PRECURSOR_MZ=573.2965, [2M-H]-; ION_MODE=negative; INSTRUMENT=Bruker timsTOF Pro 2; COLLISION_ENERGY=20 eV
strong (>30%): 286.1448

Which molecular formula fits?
C17H21NO3
Which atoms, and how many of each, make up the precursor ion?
C34H41N2O6-
